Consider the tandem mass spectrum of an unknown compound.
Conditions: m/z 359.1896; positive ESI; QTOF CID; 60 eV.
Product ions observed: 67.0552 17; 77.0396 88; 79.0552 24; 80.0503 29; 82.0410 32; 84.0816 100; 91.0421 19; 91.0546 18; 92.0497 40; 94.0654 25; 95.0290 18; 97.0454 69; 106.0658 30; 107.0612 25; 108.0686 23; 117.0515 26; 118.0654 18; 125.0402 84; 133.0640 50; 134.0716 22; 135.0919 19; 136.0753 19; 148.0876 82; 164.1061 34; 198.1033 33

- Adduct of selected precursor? [M+H]+
- Formula: C16H24F2N4O3
- SMILES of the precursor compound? COCc1n[nH]c(C2CCCCN2C(=O)C(F)(F)C2(O)CCCC2)n1
